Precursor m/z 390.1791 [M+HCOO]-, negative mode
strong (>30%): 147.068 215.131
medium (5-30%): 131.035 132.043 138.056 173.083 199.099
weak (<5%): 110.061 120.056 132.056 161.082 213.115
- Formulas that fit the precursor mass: C17H23N5O3 (+2.3 ppm), C12H24ClN9O (+4.8 ppm), C17H23F4N3 (-5.5 ppm), C10H28FN7OS2 (+8.2 ppm), C14H24F5N3O (-8.9 ppm); 36 CHNOPSFCl formulas within 10 ppm
- Identify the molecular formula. C17H23N5O3
- Any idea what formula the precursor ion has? C18H24N5O5-
- Major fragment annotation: 215.131 C12H15N4-; 199.099 C11H11N4-; 173.083 C9H9N4-; 147.068 C7H7N4-; 138.056 C7H8NO2-
- Key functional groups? ester, amide, pyridine, piperidine, pyrazole
- Known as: ethyl 2-[(1-{1-methyl-1H-pyrazolo[3,4-b]pyridin-4-yl}piperidin-4-yl)formamido]acetate
- Write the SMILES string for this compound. CCOC(=O)CNC(=O)C1CCN(c2ccnc3c2cnn3C)CC1
- Instrument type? Bruker timsTOF Pro 2
- Which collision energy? 60 eV
- CCS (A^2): 200.0
